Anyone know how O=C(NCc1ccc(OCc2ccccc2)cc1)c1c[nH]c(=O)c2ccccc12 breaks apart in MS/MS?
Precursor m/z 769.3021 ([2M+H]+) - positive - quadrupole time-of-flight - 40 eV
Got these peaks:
strong (>30%): 197.096 385.156 91.055 236.108
medium (5-30%): 172.040
weak (<5%): 279.113
CCS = 257.9
